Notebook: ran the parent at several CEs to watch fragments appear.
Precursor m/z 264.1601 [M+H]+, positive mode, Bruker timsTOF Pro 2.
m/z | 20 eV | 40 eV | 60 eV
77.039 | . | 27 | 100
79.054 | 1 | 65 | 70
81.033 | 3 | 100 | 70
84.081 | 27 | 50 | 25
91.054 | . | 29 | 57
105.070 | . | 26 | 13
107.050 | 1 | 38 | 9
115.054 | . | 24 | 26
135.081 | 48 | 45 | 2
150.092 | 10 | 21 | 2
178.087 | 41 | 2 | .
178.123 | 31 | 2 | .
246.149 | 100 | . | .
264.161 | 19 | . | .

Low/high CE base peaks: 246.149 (C15H20NO2+) / 77.039 (C6H5+).
fragments: 246.149 C15H20NO2+; 178.123 C11H16NO+; 178.087 C10H12NO2+; 150.092 C9H12NO+; 135.081 C9H11O+; 115.054 C9H7+; 107.050 C7H7O+; 105.070 C8H9+
formula: C15H21NO3
smiles: O=C(CC1(O)CCC1)N1CCCCC1c1ccco1
name: 1-[2-(furan-2-yl)piperidin-1-yl]-2-(1-hydroxycyclobutyl)ethan-1-one
